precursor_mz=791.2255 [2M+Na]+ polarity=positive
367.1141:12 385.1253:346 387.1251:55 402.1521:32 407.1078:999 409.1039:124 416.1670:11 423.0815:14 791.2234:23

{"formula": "C17H24N2O4S2", "instrument": "Bruker timsTOF Pro 2", "collision_energy": "20 eV", "ccs": "266.4"}
